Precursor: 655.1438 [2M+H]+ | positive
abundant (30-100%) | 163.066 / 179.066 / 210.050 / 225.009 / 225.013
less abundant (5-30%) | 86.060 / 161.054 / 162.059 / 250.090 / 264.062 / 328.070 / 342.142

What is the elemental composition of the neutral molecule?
C13H14FN3O4S
Main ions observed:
210.050 C9H9FN3S+, 163.066 C9H8FN2+, 86.060 C4H8NO+
Q: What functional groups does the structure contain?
alcohol; sulfonamide; benzene ring; pyrrolidine; pyrazole; aryl fluoride
Elucidated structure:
O=S(=O)(c1cnn(-c2ccccc2F)c1)N1CC(O)C(O)C1
MS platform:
Bruker timsTOF Pro 2
Collision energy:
60 eV
Collision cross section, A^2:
244.3
